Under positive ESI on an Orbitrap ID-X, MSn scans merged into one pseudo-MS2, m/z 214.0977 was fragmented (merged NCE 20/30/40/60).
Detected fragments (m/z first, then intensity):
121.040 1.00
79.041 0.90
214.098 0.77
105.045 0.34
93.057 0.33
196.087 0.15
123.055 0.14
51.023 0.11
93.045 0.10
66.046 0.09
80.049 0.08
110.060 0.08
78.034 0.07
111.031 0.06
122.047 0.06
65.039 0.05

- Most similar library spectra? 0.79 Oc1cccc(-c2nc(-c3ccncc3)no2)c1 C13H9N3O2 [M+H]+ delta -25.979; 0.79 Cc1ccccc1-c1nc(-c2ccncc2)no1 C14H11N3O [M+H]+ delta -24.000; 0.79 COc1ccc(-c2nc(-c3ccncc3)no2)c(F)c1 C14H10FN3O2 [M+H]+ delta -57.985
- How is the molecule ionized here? [M+H]+
- Which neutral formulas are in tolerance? C12H11N3O (+1.0 ppm), C9H12FN3O2 (-4.4 ppm)
- Formula: C12H11N3O
- Assign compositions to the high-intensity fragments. 196.087 C12H10N3+, 123.055 C6H7N2O+, 121.040 C6H5N2O+, 105.045 C6H5N2+, 93.057 C6H7N+, 93.045 C5H5N2+, 80.049 C5H6N+, 79.041 C5H5N+
- Annotated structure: O=C(NNc1ccccc1)c1ccncc1
